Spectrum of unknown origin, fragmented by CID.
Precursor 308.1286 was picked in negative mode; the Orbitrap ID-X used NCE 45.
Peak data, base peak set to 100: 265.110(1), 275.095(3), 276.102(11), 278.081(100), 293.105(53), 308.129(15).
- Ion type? [M-H]-
- Assigned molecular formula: C19H19NO3
- Assigned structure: COc1ccc2c(=O)c(-c3c(C)cc(C)cc3C)c(O)[nH]c2c1
